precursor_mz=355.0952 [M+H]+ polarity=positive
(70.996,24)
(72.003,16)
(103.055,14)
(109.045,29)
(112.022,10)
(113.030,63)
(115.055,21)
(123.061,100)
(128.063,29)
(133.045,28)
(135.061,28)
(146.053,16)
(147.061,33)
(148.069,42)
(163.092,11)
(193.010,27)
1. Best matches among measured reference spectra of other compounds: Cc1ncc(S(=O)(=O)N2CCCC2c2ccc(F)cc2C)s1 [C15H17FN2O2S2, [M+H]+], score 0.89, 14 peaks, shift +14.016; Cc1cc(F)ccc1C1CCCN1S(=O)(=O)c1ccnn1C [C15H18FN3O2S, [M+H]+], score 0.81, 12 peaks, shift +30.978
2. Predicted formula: C16H19FN2O2S2
3. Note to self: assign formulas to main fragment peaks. 148.069 C10H9F+, 147.061 C10H8F+, 135.061 C9H8F+, 133.045 C9H6F+, 128.063 C10H8+, 123.061 C8H8F+, 113.030 C5H7NS+, 109.045 C7H6F+
4. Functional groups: sulfonamide, benzene ring, pyrrolidine, thiazole, aryl fluoride
5. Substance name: 5-{[2-(4-fluoro-2-methylphenyl)pyrrolidin-1-yl]sulfonyl}-2,4-dimethyl-1,3-thiazole
6. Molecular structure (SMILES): Cc1nc(C)c(S(=O)(=O)N2CCCC2c2ccc(F)cc2C)s1
7. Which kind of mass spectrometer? Bruker timsTOF Pro 2
8. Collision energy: 60 eV
9. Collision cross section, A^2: 171.7
